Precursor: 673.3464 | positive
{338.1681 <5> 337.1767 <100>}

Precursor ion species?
[2M+H]+
Formula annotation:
C18H20N6O
Exercise: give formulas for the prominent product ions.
337.1767 C18H21N6O+
MS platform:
Bruker timsTOF Pro 2
Which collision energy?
40 eV
Collision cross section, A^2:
267.9
